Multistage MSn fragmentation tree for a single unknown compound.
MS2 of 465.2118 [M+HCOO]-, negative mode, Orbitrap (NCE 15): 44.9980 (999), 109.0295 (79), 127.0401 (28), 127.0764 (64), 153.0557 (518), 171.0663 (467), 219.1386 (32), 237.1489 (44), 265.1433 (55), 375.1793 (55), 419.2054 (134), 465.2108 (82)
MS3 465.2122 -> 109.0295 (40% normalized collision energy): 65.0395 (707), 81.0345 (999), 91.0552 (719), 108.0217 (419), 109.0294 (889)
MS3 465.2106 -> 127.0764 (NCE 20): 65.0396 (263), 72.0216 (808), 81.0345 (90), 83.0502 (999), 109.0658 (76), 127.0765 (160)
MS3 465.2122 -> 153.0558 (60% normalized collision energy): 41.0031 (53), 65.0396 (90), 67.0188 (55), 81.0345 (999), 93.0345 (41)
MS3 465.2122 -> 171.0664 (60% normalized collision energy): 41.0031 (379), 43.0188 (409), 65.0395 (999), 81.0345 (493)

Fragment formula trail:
C24H33O9- -(C18H28O7)-> C6H5O2-
C24H33O9- -(C17H22O7)-> C7H11O2-
C24H33O9- -(C16H24O6)-> C8H9O3-
C24H33O9- -(C16H22O5)-> C8H11O4-
{"formula": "C23H32O7", "class": "Naphthofurans", "smiles": "CC1(C)CCCC2(C)C1C(OC(=O)C=CC=CC(O)C(C)O)C=C1COC(=O)C12O", "name": "threo-6'-Hydroxyustusolate C", "main_genus": "Aspergillus"}
